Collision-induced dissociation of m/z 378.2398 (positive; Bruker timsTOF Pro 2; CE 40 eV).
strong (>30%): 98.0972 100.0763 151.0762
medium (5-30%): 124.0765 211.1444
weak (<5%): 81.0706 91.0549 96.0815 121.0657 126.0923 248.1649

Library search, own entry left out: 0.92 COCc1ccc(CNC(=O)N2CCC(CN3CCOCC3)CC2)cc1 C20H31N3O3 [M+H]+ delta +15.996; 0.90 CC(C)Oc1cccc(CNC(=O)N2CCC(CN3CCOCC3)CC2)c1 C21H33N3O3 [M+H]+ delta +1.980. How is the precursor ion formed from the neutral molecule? [M+H]+. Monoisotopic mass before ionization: 377.2315. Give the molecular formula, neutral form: C20H31N3O4. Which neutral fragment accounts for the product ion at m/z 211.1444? C9H13NO2. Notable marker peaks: 100.0763 = methylene-morpholinium. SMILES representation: COc1cc(CNC(=O)N2CCC(CN3CCOCC3)CC2)cc(OC)c1. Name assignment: N-[(3,5-dimethoxyphenyl)methyl]-4-[(morpholin-4-yl)methyl]piperidine-1-carboxamide.
